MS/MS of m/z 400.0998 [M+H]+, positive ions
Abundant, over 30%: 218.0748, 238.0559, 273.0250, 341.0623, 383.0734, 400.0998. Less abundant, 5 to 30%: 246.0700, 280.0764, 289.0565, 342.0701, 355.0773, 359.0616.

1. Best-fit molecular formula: C19H18ClN5OS
2. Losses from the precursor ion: H3N (ammonia) to 383.0734; CH3NO (formamide (or NH3 + CO)) to 355.0773
3. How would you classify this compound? Thienodiazepines
4. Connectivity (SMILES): Cc1sc2c(c1C)C(c1ccc(Cl)cc1)=NC(CC(N)=O)c1nnc(C)n1-2
5. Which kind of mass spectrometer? Orbitrap ID-X
6. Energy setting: merged NCE 20/30/60
